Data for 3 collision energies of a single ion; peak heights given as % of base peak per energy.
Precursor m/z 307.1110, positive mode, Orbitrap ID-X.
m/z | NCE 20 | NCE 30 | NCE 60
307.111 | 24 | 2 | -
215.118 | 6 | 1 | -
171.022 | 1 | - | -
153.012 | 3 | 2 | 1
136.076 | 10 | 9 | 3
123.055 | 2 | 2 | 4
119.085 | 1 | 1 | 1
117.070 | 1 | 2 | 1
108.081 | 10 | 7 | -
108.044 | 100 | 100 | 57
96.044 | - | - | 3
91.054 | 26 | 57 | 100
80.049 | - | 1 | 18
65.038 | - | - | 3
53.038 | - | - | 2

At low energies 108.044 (C6H6NO+) dominates the spectrum; 91.054 (C7H7+) does so at high energies.
{"adduct": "[M+H]+", "formula": "C15H18N2O3S", "name": "N-[(2-ETHOXYPYRIDIN-3-YL)METHYL]-1-PHENYLMETHANESULFONAMIDE", "smiles": "CCOc1ncccc1CNS(=O)(=O)Cc1ccccc1"}
